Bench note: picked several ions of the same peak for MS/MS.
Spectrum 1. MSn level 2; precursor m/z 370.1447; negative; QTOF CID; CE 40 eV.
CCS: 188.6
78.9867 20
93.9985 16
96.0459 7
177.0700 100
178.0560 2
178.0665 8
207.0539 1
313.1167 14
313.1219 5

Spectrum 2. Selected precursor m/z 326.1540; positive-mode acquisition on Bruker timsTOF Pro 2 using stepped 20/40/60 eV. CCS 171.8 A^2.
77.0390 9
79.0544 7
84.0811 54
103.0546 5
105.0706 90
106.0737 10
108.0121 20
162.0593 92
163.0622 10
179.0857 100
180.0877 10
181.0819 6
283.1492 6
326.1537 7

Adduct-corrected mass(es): 325.1465 from 370.1447 as [M+HCOO]-, 325.1467 from 326.1540 as [M+H]+.
formula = C15H23N3O3S
fragments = from the [M+H]+ precursor, 162.0593 C6H12NO2S+; 108.0121 C2H6NO2S+; 105.0706 C8H9+; 84.0811 C5H10N+; 77.0390 C6H5+
smiles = Cc1ccccc1CNC(=O)NC1CCN(S(C)(=O)=O)CC1
name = 1-(1-methanesulfonylpiperidin-4-yl)-3-[(2-methylphenyl)methyl]urea
